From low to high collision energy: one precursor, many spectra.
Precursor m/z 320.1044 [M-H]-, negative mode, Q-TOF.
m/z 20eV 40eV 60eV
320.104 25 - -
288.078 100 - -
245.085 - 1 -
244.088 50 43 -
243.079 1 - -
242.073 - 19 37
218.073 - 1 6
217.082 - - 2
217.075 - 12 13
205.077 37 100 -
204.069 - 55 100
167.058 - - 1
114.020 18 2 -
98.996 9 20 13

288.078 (C17H10N3O2-) dominates at low energy and 204.069 (C14H8N2-) at high energy.
Peak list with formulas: 288.078 C17H10N3O2-, 244.088 C16H10N3-, 242.073 C16H8N3-, 217.075 C15H9N2-, 205.077 C14H9N2-, 204.069 C14H8N2-, 114.020 C4H4NO3-, 98.996 C3HNO3-
Molecular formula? C18H15N3O3
Inferred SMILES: COC(=O)CNC(=O)c1cc(-c2ccncc2)nc2ccccc12
